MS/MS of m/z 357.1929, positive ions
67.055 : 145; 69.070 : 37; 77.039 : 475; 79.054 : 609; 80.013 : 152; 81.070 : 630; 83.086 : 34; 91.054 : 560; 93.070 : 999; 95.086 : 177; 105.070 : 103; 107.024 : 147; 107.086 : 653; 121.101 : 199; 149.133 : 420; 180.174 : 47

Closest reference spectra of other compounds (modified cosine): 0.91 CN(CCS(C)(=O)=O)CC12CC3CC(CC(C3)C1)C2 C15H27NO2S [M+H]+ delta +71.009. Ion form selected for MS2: [M+H]+. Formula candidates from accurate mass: C13H30Cl2N6O (-0.5 ppm), C11H26ClFN8O2 (+1.4 ppm), C19H24N4O3 (+2.2 ppm), C15H20N10O (+9.7 ppm); 50 CHNOPSFCl formulas within 10 ppm. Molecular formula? C19H24N4O3. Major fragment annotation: 149.133 C11H17+; 121.101 C9H13+; 107.086 C8H11+; 107.024 C5H3N2O+; 95.086 C7H11+; 93.070 C7H9+; 81.070 C6H9+; 79.054 C6H7+. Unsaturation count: 10. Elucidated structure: C12CC3CC(C1)CC(CN(C)C(=O)Cn1c(=O)[nH]cc(C#N)c1=O)(C3)C2. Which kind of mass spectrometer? Bruker timsTOF Pro 2. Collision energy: 60 eV. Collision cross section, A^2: 190.0.
